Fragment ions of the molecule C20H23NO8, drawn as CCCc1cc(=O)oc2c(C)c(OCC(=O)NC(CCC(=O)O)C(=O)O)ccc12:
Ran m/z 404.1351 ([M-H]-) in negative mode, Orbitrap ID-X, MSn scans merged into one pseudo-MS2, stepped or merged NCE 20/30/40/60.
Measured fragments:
strong (>30%): 217.0860 160.0523 188.0470
medium (5-30%): 189.0549 102.0557 131.0497 159.0445 128.0348 146.0453 186.0401 189.0912 114.0193 126.0192
weak (<5%): 99.0448 41.9982 147.0446 173.0964 112.0401 201.0548 145.0653
